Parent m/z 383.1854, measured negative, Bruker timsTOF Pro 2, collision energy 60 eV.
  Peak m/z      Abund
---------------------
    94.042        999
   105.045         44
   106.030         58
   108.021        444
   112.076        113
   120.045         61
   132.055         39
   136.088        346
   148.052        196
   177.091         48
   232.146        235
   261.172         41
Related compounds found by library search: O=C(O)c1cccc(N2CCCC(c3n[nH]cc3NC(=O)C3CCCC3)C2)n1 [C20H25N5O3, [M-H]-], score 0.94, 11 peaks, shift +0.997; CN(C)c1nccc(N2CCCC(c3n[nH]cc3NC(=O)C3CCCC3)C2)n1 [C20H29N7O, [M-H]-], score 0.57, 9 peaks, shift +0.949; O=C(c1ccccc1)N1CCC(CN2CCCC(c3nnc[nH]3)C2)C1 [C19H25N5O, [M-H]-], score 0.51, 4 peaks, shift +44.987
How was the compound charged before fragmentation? [M-H]-
Neutral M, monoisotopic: 384.1910
Candidate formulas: C18H32Cl2F2N2 (+4.2 ppm), C19H24N6O3 (+4.4 ppm), C11H25F5N6O3 (+4.8 ppm), C16H25F5N4O (-5.7 ppm); 74 CHNOPSFCl formulas within 10 ppm
Give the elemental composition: C19H24N6O3
Identify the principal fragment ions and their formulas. 261.172 C14H21N4O-; 232.146 C13H18N3O-; 148.052 C7H6N3O-; 136.088 C7H10N3-; 112.076 C6H10NO-; 108.021 C4H2N3O-; 105.045 C6H5N2-; 94.042 C4H4N3-
Please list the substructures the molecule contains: carboxylic acid; amide; piperidine; pyrazole
Structure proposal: O=C(O)c1cnc(N2CCCC(c3n[nH]cc3NC(=O)C3CCCC3)C2)cn1
